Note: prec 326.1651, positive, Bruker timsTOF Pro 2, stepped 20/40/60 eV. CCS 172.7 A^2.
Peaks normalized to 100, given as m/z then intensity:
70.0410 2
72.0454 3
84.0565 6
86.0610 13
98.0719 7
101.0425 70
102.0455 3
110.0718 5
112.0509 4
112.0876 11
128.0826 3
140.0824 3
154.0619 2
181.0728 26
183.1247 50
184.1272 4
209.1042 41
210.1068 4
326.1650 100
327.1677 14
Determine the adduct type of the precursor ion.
[M+H]+
What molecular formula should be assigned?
C14H23N5O2S
Tentative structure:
CCn1cnnc1C1CN(C(=O)NCC2CCCS2)CCO1
